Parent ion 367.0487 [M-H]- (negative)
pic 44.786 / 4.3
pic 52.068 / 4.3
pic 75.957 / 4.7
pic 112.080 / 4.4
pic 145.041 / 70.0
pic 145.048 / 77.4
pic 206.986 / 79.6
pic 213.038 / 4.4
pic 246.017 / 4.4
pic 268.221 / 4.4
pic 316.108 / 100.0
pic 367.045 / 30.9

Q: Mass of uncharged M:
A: 368.0555
Q: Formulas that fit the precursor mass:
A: C15H11F3N4O2S (+1.3 ppm), C11H13N8O3PS (-2.5 ppm), C15H20ClF2O2PS (-5.0 ppm), C7H19Cl2FN8S2 (+6.7 ppm); 174 CHNOPSFCl formulas within 10 ppm
Q: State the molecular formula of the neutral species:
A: C15H11F3N4O2S
Q: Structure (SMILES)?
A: O=C(Cn1c(=O)cnc2ccccc21)NCc1nc(C(F)(F)F)cs1
Q: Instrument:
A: Bruker timsTOF Pro 2
Q: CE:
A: 20 eV
Q: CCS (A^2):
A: 188.2
